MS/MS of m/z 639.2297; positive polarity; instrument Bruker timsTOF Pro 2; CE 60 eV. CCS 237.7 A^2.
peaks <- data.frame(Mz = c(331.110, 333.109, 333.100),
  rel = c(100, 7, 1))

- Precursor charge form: [2M+Na]+
- Predicted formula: C15H20N2O3S
